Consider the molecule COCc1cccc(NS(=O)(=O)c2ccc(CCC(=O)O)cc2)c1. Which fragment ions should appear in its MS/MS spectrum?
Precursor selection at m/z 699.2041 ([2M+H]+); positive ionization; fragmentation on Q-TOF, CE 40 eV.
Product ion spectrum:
LARGE | 137.084 [C8H11NO+],106.066 [C7H8N+],318.080 [C16H16NO4S+]
MEDIUM | 254.119,107.074 [C7H9N+],350.107 [C17H20NO5S+]
